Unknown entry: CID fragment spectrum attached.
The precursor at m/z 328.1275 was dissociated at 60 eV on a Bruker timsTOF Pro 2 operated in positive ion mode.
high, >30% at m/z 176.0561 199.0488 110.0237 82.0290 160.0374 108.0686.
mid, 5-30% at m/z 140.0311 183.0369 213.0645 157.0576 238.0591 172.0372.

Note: [M+H]+ assumed; M = 328.1275 - 1.0073 = 327.1202 Da.
Formula: C15H16F3N3O2, +2.3 ppm, RDBE 8 (one of 52 candidates at 10 ppm).
Fragment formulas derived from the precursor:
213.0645 C10H8F3N2+, loss of C5H9NO2
199.0488 C9H6F3N2+, loss of C6H11NO2
183.0369 C8H5F2N2O+, loss of C7H12FNO
176.0561 C7H7F3N2+, loss of C8H10NO2
160.0374 C7H5F3N+, loss of C8H12N2O2
157.0576 C7H7F2N2+, loss of C8H10FNO2
140.0311 C7H4F2N+, loss of C8H13FN2O2
110.0237 C5H4NO2+, loss of C10H13F3N2
82.0290 C4H4NO+, loss of C11H13F3N2O
Cleaved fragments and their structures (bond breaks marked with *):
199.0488 *CCNc1ccc(C(F)(F)F)cc1N*
176.0561 *Nc1ccc(C(F)(F)F)cc1N*
110.0237 *C(=O)Cc1ccon1
82.0290 *Cc1ccon1
The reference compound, CCCNc1ccc(C(F)(F)F)cc1NC(=O)Cc1ccon1, has the formula C15H16F3N3O2.
